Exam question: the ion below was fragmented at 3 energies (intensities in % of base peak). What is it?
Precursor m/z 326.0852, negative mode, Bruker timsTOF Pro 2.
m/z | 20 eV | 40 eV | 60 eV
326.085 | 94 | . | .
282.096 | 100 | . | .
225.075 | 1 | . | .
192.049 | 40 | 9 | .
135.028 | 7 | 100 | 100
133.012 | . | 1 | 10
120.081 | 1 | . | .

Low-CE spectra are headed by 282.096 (C17H16NOS-); high-CE spectra are headed by 135.028 (C8H7S-).
Q: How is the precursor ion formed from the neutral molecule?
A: [M-H]-
Q: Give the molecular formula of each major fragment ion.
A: 282.096 C17H16NOS-, 192.049 C10H10NOS-, 135.028 C8H7S-, 133.012 C8H5S-
Q: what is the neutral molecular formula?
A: C18H17NO3S
Q: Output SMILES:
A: CN(Cc1ccc(C(=O)O)cc1)C(=O)C1CSc2ccccc21
